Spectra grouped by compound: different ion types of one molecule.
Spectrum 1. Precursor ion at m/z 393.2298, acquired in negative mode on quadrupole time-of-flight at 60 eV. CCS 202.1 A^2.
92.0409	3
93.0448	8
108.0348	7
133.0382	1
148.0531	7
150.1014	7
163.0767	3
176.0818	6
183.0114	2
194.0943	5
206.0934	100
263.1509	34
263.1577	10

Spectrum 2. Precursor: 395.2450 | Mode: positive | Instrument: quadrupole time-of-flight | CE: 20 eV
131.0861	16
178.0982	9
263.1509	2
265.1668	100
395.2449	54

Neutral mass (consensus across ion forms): 394.2371 from 393.2298 as [M-H]-; 394.2377 from 395.2450 as [M+H]+
Composition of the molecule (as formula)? C23H30N4O2
Peak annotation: from the [M+H]+ precursor, 265.1668 C13H21N4O2+, 178.0982 C9H12N3O+, 131.0861 C10H11+
Write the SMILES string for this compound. O=C(c1c[nH]nc1C1CCCN(C2CCCc3ccccc32)C1)N1CCOCC1
